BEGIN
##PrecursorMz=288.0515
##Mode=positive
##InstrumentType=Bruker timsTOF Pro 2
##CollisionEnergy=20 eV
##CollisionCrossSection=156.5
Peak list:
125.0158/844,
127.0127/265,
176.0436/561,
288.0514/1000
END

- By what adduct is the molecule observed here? [M+H]+
- Molecular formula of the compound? C12H9ClF3N3
- Characteristic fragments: 125.0158 = chlorobenzyl
- Which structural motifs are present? benzene ring, pyrimidine, trifluoromethyl, aryl chloride
- Canonical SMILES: FC(F)(F)c1ccnc(NCc2ccccc2Cl)n1
